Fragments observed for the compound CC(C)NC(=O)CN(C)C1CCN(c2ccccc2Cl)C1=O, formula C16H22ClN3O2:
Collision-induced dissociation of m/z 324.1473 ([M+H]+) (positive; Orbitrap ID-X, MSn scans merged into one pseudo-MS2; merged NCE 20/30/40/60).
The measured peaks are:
42.0339 (0.03)
44.0495 (0.03)
57.0573 (0.03)
70.0650 (0.23)
72.0807 (0.76)
75.0228 (0.04)
130.0651 (0.05)
138.0105 (0.18)
139.0057 (0.03)
140.0261 (0.07)
157.1335 (0.27)
166.0419 (0.04)
194.0368 (0.03)
209.0841 (0.19)
237.0790 (1.00)
324.1474 (0.13)
